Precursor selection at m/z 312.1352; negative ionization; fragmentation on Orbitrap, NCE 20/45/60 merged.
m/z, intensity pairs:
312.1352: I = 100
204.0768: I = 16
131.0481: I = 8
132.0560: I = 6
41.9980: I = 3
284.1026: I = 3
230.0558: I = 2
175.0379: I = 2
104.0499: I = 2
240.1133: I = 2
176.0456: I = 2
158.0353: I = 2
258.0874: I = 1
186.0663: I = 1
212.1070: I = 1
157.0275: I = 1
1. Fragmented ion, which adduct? [M-H]-
2. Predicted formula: C17H19N3O3
3. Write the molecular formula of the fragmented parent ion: C17H18N3O3-
4. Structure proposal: CCOC(=O)c1cnn2ccc(NC(=O)C3CC=CCC3)cc12
